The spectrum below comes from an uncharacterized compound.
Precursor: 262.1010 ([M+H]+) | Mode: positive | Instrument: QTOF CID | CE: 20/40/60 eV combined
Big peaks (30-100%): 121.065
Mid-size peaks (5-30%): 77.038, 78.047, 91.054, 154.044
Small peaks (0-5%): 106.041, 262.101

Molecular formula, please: C13H15N3OS. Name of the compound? 3-cyclopropyl-5-{[(4-methoxyphenyl)methyl]sulfanyl}-4H-1,2,4-triazole. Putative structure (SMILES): COc1ccc(CSc2nnc(C3CC3)[nH]2)cc1.
